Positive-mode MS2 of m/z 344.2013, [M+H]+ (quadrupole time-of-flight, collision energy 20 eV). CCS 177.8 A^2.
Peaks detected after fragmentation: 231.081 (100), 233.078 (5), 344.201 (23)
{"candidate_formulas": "C13H30FN3O4S (-0.2 ppm), C11H24F3N7O2 (-1.0 ppm), C16H26F5NO (+1.7 ppm), C16H29N3O3S (+3.1 ppm), C18H30ClNO3 (+7.6 ppm); 34 CHNOPSFCl formulas within 10 ppm", "formula": "C16H29N3O3S", "precursor_ion": "C16H30N3O3S+", "fragments": "231.081 C9H15N2O3S+", "smiles": "CC1CC(C)CN(S(=O)(=O)N2CCCC(N3CCCC3=O)C2)C1"}
